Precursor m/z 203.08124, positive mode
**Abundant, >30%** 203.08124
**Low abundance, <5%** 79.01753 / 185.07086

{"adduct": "[M+H]+", "formula": "C11H10N2O2", "fragments": "185.07086 C11H9N2O+", "neutral_losses": "H2O (water) to 185.07086", "rdbe": "8", "groups": "carboxylic acid, benzene ring, pyrazole", "smiles": "O=C(O)c1cc(Cc2ccccc2)[nH]n1", "instrument": "Orbitrap ID-X", "collision_energy": "NCE 20%"}
